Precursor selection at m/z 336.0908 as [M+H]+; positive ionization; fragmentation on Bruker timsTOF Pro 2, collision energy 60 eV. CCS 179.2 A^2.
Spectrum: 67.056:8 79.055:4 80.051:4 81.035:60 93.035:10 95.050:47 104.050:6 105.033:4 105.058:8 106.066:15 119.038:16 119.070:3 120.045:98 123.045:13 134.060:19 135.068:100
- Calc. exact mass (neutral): 335.0827
- MS2 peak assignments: 135.068 C8H9NO+, 134.060 C8H8NO+, 123.045 C7H7O2+, 120.045 C7H6NO+, 119.038 C7H5NO+, 106.066 C7H8N+, 95.050 C6H7O+, 81.035 C5H5O+
- Formula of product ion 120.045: C7H6NO+
- Suggest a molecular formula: C16H17NO5S
- Connectivity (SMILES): CS(=O)(=O)c1ccc2c(c1)N(C(=O)CCc1ccoc1)CCO2
